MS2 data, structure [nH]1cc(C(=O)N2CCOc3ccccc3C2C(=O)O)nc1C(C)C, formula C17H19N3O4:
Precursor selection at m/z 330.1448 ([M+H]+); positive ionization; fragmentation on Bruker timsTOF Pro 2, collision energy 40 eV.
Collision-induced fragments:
pic 137.0715 / 100
pic 148.0762 / 36
pic 109.0766 / 7
pic 180.1136 / 6
pic 136.0874 / 4
pic 155.0820 / 3
CCS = 179.3
